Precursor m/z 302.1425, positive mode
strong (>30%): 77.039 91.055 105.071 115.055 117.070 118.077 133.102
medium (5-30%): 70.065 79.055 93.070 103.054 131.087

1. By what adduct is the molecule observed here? [M+H]+
2. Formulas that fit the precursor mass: C14H23NO4S (+1.5 ppm), C7H18ClF2N9 (+3.5 ppm), C15H16FN5O (+4.4 ppm); 28 CHNOPSFCl formulas within 10 ppm
3. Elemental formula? C14H23NO4S
4. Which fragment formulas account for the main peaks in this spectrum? 133.102 C10H13+; 131.087 C10H11+; 118.077 C9H10+; 117.070 C9H9+; 115.055 C9H7+; 77.039 C6H5+; 70.065 C4H8N+
5. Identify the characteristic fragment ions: 77.039 = phenyl
6. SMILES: Cc1cc(C)c(C)c(S(=O)(=O)N(CCO)CCO)c1C
7. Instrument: Bruker timsTOF Pro 2
8. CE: 60 eV
9. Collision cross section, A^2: 162.2
